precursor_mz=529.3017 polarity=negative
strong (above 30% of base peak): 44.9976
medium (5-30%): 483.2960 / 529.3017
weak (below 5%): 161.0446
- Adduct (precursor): [M+HCOO]-
- Candidate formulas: C24H46F2O5S (+0.2 ppm), C26H44O8 (-0.3 ppm), C25H48ClF2O2P (-2.8 ppm); 49 CHNOPSFCl formulas within 5 ppm
- Chemical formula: C26H44O8
- Molecular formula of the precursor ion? C27H45O10-
- For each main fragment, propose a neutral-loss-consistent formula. 483.2960 C26H43O8-; 44.9976 CHO2-
- Biosynthetic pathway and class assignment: Terpenoids / Diterpenoids
- Proposed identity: Darutoside
- SMILES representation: CC12CCC(OC3OC(CO)C(O)C(O)C3O)C(C)(C)C1CCC1=CC(C)(C(O)CO)CCC12
- Instrument: Orbitrap ID-X
- Energy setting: 20% (normalized)
